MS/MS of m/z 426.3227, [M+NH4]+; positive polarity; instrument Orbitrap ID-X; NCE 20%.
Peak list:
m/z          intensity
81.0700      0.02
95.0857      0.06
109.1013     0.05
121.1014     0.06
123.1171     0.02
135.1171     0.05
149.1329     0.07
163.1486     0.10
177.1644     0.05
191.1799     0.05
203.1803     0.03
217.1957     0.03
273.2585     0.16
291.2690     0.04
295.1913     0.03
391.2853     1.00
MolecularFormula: C24H40O5. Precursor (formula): C24H44NO5+. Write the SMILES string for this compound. C=C1CCC2C(C)(C)C(O)CCC2(C)C1CCC(C)CCOC(=O)CCC(=O)O.
